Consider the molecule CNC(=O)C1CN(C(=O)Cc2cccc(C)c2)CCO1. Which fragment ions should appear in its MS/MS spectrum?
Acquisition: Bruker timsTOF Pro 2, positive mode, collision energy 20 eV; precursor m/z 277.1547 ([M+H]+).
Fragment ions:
86.060,6
105.070,18
145.098,100
259.144,2
277.155,27
CCS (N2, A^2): 159.8
